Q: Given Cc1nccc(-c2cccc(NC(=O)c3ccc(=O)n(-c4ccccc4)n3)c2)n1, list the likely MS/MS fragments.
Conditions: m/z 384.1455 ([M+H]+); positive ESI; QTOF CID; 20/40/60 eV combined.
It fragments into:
77.039 50 C6H5+
105.045 17
115.055 41
143.061 2 C9H7N2+
144.045 19
158.085 5
171.056 10 C10H7N2O+
185.095 3
199.051 41 C11H7N2O2+
212.082 41 C12H10N3O+
384.146 100 C22H18N5O2+
